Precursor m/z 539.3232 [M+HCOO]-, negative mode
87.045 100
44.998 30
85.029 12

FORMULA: C28H46O7
PRECURSOR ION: C29H47O9-
FRAGMENTS: 87.045 C4H7O2-, 85.029 C4H5O2-
NP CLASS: Terpenoids; Steroids
SMILES: CC(C)C(C)(O)CC(O)C(C)(O)C1CCC2(O)C3=CC(=O)C4CC(O)C(O)CC4(C)C3CCC12C
NAME: Panuosterone
REPORTED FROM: Tapinella panuoides
INSTRUMENT: Orbitrap ID-X
COLLISION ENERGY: 60% (normalized)
